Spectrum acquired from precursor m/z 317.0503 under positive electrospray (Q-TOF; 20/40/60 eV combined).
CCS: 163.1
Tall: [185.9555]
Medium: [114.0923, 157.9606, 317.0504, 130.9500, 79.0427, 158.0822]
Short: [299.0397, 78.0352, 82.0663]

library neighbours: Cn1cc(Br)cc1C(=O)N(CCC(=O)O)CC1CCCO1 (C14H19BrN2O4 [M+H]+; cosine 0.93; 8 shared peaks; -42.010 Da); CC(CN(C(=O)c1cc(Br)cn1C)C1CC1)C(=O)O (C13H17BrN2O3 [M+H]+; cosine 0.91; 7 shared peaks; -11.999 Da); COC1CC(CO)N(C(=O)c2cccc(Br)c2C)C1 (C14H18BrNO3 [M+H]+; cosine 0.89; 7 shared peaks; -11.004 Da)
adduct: [M+H]+
formula: C12H17BrN2O3
precursor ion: C12H18BrN2O3+
fragments: 185.9555 C6H5BrNO+, 157.9606 C5H5BrN+, 114.0923 C6H12NO+
smiles: COC1CC(CO)N(C(=O)c2cc(Br)cn2C)C1
